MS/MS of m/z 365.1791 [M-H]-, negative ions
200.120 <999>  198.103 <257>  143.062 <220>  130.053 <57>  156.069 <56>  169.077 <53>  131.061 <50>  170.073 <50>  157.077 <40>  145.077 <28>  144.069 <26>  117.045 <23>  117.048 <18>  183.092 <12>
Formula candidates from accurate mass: C21H23FN4O (+2.1 ppm), C21H26N4S (-3.9 ppm), C21H28F2OS (+9.5 ppm); 54 CHNOPSFCl formulas within 10 ppm
Identify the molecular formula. C21H23FN4O
Which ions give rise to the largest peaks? 200.120 C12H14N3-; 198.103 C12H12N3-; 170.073 C10H8N3-; 169.077 C11H9N2-; 156.069 C10H8N2-; 143.062 C9H7N2-; 131.061 C8H7N2-; 130.053 C8H6N2-
Which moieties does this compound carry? urea; benzene ring; piperidine; imidazole; aryl fluoride
Structure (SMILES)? CC(NC(=O)N1CCC(c2nc3ccccc3[nH]2)CC1)c1ccc(F)cc1
MS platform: Bruker timsTOF Pro 2
Which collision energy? 60 eV
Collision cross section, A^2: 194.7
